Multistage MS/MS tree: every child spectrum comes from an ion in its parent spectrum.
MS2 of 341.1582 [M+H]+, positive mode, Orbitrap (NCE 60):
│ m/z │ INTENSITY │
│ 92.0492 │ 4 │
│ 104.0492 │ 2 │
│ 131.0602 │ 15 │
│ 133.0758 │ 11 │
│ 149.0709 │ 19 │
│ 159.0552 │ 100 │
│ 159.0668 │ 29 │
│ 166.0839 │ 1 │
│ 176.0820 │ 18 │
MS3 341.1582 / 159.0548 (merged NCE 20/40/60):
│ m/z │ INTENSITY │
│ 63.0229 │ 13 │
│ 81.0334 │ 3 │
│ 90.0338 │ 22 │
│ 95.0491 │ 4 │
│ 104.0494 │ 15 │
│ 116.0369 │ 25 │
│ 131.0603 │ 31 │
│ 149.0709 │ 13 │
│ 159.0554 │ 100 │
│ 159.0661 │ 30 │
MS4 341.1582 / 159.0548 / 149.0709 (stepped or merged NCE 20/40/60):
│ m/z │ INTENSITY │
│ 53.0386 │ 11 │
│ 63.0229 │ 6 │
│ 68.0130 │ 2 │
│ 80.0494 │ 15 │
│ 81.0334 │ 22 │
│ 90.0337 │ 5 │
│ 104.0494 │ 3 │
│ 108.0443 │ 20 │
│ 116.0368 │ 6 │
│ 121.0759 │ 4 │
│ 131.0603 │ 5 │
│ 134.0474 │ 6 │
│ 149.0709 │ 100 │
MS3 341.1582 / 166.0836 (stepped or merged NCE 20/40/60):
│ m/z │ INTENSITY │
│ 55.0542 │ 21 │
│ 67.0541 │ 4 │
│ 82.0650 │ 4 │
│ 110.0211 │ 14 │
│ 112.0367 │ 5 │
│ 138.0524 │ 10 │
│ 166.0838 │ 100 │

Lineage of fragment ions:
C16H20F3N4O+, minus C7H13F3N2 gives C9H7N2O+
C16H20F3N4O+, minus C9H9N3O gives C7H11F3N+
Formula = C16H19F3N4O
Smiles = Cn1cnc2cc(C(=O)NC3CCN(CC(F)(F)F)CC3)ccc21
